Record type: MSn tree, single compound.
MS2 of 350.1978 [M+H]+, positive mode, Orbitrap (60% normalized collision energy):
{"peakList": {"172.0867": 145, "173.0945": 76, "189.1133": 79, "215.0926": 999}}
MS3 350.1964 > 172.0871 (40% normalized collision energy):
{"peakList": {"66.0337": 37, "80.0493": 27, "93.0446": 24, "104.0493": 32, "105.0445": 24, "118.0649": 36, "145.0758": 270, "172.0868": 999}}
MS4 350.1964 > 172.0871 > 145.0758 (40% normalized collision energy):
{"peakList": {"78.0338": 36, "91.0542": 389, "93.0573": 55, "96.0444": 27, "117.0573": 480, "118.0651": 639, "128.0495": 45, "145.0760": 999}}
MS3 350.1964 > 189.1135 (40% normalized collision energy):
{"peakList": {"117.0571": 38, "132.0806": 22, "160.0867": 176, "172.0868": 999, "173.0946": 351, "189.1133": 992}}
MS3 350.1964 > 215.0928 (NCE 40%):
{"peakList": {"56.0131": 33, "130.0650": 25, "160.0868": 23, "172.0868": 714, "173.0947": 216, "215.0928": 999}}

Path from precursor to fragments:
C20H24N5O+ -(C10H14N2O)-> C10H10N3+ -(CHN)-> C9H9N2+
C20H24N5O+ -(C10H11NO)-> C10H13N4+
C20H24N5O+ -(C9H13N)-> C11H11N4O+
Q: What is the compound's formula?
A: C20H23N5O
Q: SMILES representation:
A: Cn1nc(-c2cccnc2)cc1CNC(=O)NCCCc1ccccc1
